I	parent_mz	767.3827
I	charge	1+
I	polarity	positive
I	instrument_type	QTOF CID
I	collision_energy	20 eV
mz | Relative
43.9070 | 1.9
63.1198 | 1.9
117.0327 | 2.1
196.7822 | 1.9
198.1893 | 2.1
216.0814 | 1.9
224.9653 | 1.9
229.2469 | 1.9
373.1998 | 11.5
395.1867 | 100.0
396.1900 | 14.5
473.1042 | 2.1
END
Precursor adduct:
[2M+Na]+
Deduce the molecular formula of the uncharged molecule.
C20H25FN4O2
What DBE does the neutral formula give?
10
Structure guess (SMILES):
COCc1nc2n(n1)CC(NC(=O)C1(c3ccccc3F)CCCC1)CC2
